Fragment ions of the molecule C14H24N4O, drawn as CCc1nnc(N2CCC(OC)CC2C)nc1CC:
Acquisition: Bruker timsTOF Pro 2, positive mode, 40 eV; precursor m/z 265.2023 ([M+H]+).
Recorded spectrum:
165.1142   100%, 179.1300   23%, 233.1771   17%, 191.1296   13%, 138.1034   10%, 153.1144   9%, 123.0926   6%, 205.1454   6%, 81.0454   5%, 79.0553   4%, 81.0709   4%, 83.0612   4%, 177.1146   4%, 265.2031   3%, 123.0798   3%, 122.0721   3%, 95.0609   3%, 96.0816   3%, 94.0657   2%
